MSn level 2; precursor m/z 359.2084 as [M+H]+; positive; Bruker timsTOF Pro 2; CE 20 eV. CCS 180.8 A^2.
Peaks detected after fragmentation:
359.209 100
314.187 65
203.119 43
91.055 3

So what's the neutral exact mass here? 358.2005. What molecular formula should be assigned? C19H26N4O3. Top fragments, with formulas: 314.187 C18H24N3O2+, 203.119 C12H15N2O+. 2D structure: CN1CCN(C(=O)C2CCC(C(N)=O)N2Cc2ccccc2)CCC1=O.
